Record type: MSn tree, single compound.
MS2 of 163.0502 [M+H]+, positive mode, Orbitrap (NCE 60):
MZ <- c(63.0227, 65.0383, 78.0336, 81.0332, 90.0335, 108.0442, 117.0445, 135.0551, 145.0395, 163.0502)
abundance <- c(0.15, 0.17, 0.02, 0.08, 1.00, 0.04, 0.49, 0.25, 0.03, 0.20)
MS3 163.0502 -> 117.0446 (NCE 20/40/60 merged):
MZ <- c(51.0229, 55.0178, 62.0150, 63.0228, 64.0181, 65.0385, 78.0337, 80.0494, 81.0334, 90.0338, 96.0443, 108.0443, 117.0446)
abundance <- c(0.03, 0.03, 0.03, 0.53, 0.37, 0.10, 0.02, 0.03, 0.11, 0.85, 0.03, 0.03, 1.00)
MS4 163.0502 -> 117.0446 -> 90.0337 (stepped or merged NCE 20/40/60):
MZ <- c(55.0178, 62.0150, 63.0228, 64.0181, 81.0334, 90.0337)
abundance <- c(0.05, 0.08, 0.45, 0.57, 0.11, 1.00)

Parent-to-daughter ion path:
C8H7N2O2+ -(CH2O2)-> C7H5N2+ -(CHN)-> C6H4N+
{"formula": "C8H6N2O2", "smiles": "O=C(O)c1cn2ccccc2n1"}
